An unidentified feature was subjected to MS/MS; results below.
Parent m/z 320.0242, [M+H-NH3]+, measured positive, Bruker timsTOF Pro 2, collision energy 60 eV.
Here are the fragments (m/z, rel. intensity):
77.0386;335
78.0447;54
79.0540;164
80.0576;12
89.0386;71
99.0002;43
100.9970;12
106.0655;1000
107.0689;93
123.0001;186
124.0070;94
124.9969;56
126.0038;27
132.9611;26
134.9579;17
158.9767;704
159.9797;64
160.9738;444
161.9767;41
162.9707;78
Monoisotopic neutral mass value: 336.0432. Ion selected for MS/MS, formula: C16H12Cl2NO2+. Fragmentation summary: 158.9767 C7H5Cl2+, 106.0655 C7H8N+, 77.0386 C6H5+. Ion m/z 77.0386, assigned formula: C6H5+. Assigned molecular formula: C16H14Cl2N2O2. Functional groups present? amide, benzene ring, aryl chloride. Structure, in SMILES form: NC(=O)CN(C(=O)Cc1c(Cl)cccc1Cl)c1ccccc1. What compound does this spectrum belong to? N-(carbamoylmethyl)-2-(2,6-dichlorophenyl)-N-phenylacetamide.
